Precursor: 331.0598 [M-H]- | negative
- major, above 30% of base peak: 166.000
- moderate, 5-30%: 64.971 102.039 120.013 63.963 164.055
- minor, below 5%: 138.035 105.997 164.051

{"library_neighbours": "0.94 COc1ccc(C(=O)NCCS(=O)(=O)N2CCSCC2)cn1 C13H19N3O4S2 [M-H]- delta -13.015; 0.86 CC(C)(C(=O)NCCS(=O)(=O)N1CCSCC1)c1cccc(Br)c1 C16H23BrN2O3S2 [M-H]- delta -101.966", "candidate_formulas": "C10H18F2N2O4S2 (-1.6 ppm), C13H17FN2O3S2 (+1.8 ppm), C9H13F4N4O3P (+2.8 ppm), C9H14F6O6 (-7.2 ppm); 98 CHNOPSFCl formulas within 10 ppm", "formula": "C13H17FN2O3S2", "rdbe": "6", "smiles": "O=C(NCCS(=O)(=O)N1CCSCC1)c1ccc(F)cc1", "instrument": "Bruker timsTOF Pro 2", "collision_energy": "40 eV", "ccs": "170.8"}
